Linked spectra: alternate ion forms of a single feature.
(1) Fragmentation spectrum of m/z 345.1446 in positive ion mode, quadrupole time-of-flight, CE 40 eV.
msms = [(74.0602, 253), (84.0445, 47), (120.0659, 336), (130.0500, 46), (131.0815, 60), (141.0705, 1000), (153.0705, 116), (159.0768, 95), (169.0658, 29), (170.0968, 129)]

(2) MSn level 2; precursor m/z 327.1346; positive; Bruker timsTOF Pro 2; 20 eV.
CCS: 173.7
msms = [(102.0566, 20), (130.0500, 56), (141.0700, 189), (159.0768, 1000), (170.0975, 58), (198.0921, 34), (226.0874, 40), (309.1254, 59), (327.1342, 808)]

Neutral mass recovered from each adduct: 344.1373 from 345.1446 as [M+H]+; 344.1379 from 327.1346 as [M+H-H2O]+.
Question: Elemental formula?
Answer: C18H20N2O5
Question: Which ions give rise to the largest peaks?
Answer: from the [M+H]+ precursor, 170.0968 C12H12N+, 153.0705 C12H9+, 141.0705 C11H9+, 120.0659 C4H10NO3+, 74.0602 C3H8NO+
Question: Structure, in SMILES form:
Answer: CC(O)(CNC(=O)CNC(=O)Cc1cccc2ccccc12)C(=O)O
